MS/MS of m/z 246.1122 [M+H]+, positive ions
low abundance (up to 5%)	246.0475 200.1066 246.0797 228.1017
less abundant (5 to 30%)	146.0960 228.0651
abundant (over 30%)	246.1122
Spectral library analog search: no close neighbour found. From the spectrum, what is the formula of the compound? C14H15NO3. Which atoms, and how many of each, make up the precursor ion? C14H16NO3+. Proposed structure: O=C(O)C1CC(=O)N(c2ccc3c(c2)CCC3)C1. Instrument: Orbitrap ID-X. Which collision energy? NCE 20%.
